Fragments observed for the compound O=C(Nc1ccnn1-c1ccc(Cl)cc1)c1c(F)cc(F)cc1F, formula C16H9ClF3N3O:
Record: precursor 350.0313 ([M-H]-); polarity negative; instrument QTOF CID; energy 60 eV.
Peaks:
90.9991: 121 C6F-
111.0052: 999 C6HF2-
131.0116: 195 C6H2F3-
CCS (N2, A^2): 173.4
